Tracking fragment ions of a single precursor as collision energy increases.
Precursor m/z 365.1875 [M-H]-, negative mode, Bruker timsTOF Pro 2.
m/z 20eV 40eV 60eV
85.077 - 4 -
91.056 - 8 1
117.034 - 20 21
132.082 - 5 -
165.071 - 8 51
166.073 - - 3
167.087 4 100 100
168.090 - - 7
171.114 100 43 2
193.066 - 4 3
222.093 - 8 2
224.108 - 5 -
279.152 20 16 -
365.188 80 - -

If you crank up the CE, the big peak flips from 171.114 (C8H15N2O2-) to 167.087 (C13H11-).
Fragmentation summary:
279.152 C18H19N2O-; 171.114 C8H15N2O2-; 167.087 C13H11-; 165.071 C13H9-; 117.034 C8H5O-
Best-fit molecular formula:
C22H26N2O3
Write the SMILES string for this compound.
CC(CC(=O)O)N1CCN(C(=O)C(c2ccccc2)c2ccccc2)CC1
